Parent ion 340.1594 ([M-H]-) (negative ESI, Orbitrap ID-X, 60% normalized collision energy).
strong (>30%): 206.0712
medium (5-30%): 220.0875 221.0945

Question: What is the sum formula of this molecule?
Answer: C17H27NO4S
Question: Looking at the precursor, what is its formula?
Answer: C17H26NO4S-
Question: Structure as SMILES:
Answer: CCOc1ccc(OCC)c(S(=O)(=O)NC2CCCCCC2)c1
